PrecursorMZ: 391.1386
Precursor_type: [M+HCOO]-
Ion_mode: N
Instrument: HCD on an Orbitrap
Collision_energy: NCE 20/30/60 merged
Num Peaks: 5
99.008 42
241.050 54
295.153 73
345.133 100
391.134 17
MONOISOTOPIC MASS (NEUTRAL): 346.1416
Possible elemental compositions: C17H24F2O3S (-3.0 ppm), C17H21F3O4 (+3.5 ppm), C19H22O6 (-3.6 ppm), C10H24FN4O6P (-3.9 ppm), C11H23FN2O9 (+4.7 ppm); 37 CHNOPSFCl formulas within 5 ppm
Formula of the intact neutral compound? C19H22O6
Which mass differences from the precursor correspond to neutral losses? CH2O2 (formic acid from the adduct) to 345.133
What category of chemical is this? Aryltetralin lignans / 9,9p-dihydroxyaryltetralin lignans
Which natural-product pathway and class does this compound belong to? Shikimates and Phenylpropanoids / Lignans / Arylnaphthalene and aryltetralin lignans
Can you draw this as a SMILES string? COc1cc2c(cc1O)C(c1ccc(O)c(O)c1)C(CO)C(CO)C2
What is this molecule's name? Isotaxiresinol
Which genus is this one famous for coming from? Taxus
